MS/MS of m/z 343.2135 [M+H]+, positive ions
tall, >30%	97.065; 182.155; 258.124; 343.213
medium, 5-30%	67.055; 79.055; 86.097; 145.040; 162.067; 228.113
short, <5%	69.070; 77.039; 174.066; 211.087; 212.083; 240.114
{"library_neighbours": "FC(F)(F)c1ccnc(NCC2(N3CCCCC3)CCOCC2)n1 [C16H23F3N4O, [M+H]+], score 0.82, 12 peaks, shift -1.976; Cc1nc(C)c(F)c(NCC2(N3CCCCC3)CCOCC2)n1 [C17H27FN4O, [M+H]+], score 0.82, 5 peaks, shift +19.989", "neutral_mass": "342.2056", "formula": "C19H26N4O2", "smiles": "O=c1[nH]c(NCC2(N3CCCCC3)CCOCC2)nc2ccccc12", "instrument": "Bruker timsTOF Pro 2", "collision_energy": "20/40/60 eV combined", "ccs": "179.7"}
